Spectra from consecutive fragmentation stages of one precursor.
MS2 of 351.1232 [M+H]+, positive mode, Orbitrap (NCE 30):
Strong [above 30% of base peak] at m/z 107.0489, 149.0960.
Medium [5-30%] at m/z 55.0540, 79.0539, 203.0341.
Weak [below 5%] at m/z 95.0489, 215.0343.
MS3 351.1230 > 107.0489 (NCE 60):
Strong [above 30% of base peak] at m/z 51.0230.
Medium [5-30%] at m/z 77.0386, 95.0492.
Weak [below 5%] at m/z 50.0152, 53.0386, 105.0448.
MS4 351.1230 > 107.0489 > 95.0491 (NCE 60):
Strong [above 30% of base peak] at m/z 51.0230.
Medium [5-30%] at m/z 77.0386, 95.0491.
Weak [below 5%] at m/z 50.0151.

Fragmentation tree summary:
C21H19O5+ -(C14H12O4)-> C7H7O+ -(C)-> C6H7O+
formula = C21H18O5
smiles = O=c1ccc2c(OCCCCOc3ccccc3)c3ccoc3cc2o1
name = 5-(4-Phenoxybutoxy)psoralen
